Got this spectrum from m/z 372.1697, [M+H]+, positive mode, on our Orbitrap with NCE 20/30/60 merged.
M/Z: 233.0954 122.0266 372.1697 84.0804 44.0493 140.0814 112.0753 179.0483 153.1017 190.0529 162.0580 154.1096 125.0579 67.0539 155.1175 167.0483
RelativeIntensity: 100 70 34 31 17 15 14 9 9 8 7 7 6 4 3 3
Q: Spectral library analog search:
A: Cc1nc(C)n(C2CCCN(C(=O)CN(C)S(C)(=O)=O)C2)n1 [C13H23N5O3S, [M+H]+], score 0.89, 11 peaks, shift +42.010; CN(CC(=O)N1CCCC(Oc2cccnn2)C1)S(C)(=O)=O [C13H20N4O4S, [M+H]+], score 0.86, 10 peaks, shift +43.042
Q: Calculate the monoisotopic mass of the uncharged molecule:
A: 371.1627
Q: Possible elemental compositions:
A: C14H27ClFN3O5 (+0.3 ppm), C15H25N5O4S (-0.8 ppm), C19H17N9 (+4.7 ppm); 34 CHNOPSFCl formulas within 5 ppm
Q: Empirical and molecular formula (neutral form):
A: C15H25N5O4S
Q: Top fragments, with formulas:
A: 233.0954 C9H17N2O3S+; 179.0483 C5H11N2O3S+; 153.1017 C8H13N2O+; 140.0814 C6H10N3O+; 122.0266 C3H8NO2S+; 112.0753 C6H10NO+; 84.0804 C5H10N+; 44.0493 C2H6N+
Q: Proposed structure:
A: CN(C)c1nccnc1OC1CCCN(C(=O)CN(C)S(C)(=O)=O)C1
